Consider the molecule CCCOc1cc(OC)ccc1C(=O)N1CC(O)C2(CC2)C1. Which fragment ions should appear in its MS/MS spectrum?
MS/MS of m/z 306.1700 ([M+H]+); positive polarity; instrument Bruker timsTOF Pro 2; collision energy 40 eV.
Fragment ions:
95.050 4 C6H7O+
96.082 4 C6H10N+
137.061 10 C8H9O2+
149.060 2 C9H9O2+
151.040 100 C8H7O3+
165.092 7 C10H13O2+
175.076 2 C11H11O2+
193.087 8 C11H13O3+
